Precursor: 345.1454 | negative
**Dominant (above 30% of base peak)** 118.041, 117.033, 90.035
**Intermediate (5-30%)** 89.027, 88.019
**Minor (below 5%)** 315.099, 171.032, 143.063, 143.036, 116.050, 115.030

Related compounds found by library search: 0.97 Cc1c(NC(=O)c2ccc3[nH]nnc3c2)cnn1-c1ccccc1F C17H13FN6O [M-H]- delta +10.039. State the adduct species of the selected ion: [M-H]-. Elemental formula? C19H18N6O. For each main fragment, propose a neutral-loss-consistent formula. 118.041 C6H4N3-. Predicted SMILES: CCc1c(NC(=O)c2ccc3[nH]nnc3c2)cnn1-c1ccccc1C. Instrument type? Bruker timsTOF Pro 2. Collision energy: 60 eV. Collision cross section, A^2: 194.1.
